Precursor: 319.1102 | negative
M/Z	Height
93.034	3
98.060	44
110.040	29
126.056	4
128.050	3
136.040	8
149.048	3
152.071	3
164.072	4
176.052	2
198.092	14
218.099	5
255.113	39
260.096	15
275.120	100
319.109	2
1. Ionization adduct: [M-H]-
2. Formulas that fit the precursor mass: C16H17FN2O4 (+0.8 ppm), C13H24ClF3OS (-4.3 ppm), C16H17F5O (-7.7 ppm), C9H20N8OS2 (-8.3 ppm), C16H18ClFN4 (-9.1 ppm); 59 CHNOPSFCl formulas within 10 ppm
3. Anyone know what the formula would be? C16H17FN2O4
4. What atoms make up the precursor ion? C16H16FN2O4-
5. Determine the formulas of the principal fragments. 275.120 C15H16FN2O2-, 260.096 C14H13FN2O2-, 255.113 C15H15N2O2-, 110.040 C6H5FN-, 98.060 C5H8NO-
6. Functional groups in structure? carboxylic acid, amide, lactam, benzene ring, aryl fluoride
7. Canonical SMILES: N(C)(C(=O)C1(C(=O)O)CC1)C1CCN(c2ccccc2F)C1=O
8. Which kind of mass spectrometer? Bruker timsTOF Pro 2
9. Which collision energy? stepped 20/40/60 eV
10. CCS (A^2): 188.8
